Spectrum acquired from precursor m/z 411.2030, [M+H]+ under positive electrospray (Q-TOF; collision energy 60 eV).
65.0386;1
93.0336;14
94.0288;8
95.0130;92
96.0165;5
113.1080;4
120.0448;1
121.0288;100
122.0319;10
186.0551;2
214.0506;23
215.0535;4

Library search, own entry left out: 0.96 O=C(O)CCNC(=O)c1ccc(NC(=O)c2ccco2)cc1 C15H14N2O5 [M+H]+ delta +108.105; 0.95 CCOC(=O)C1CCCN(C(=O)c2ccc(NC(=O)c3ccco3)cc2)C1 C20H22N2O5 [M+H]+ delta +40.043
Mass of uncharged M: 410.1954
Molecular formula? C22H26N4O4
Key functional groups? amide; tertiary amine; benzene ring; piperazine; furan
Propose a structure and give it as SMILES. CC(C(=O)NC1CC1)N1CCN(C(=O)c2ccc(NC(=O)c3ccco3)cc2)CC1
